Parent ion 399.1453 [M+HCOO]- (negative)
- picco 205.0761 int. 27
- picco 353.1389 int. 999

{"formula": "C22H18N4O", "precursor_ion": "C23H19N4O3-", "rdbe": "16", "smiles": "O=C(NCCc1ccncc1)c1cc(-c2ccncc2)nc2ccccc12", "instrument": "Orbitrap ID-X", "collision_energy": "NCE 15%"}
